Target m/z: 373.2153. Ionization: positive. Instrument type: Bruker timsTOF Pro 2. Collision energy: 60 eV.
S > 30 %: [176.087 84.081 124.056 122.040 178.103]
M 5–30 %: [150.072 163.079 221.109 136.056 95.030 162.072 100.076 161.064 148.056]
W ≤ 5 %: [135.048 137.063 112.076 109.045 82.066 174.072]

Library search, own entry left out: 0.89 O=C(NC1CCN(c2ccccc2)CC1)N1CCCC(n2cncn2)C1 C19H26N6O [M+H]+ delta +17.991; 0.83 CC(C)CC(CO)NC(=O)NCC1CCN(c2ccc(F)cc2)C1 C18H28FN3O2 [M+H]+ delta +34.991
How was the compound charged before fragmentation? [M+H]+
Monoisotopic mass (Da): 372.2074
Which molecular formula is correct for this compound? C19H25FN6O
Identify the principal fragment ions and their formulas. 221.109 C12H14FN2O+, 178.103 C11H13FN+, 176.087 C11H11FN+, 163.079 C10H10FN+, 150.072 C9H9FN+, 124.056 C7H7FN+, 122.040 C7H5FN+, 84.081 C5H10N+
Suggested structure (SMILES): c1ncn(CC2CCCN2C(=O)NCC2CCN(c3ccc(F)cc3)C2)n1
